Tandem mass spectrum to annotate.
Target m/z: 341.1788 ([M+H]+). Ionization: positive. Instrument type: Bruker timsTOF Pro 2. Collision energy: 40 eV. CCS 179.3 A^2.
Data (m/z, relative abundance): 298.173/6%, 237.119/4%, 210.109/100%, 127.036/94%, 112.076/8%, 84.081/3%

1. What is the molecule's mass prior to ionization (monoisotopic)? 340.1711
2. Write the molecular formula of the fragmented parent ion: C16H23F2N4O2+
3. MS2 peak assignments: 298.173 C15H22F2N3O+; 237.119 C13H15F2N2+; 210.109 C12H14F2N+; 127.036 C7H5F2+; 112.076 C6H10NO+; 84.081 C5H10N+
4. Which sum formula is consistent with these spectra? C16H22F2N4O2
5. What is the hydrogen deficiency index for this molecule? 7
6. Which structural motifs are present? amide; tertiary amine; urea; benzene ring; piperidine; aryl fluoride
7. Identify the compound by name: 2-(carbamoylamino)-N-{1-[(2,6-difluorophenyl)methyl]piperidin-3-yl}propanamide
8. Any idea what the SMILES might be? CC(NC(N)=O)C(=O)NC1CCCN(Cc2c(F)cccc2F)C1
